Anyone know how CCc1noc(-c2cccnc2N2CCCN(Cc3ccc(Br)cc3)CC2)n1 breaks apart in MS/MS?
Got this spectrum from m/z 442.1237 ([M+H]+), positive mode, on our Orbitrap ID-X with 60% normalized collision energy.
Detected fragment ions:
strong (>30%): 168.9648
medium (5-30%): 133.0396 147.0552 148.0504 161.0709 165.0659
weak (<5%): 131.0603 132.0557 149.0709 151.0501 160.0869 179.0817
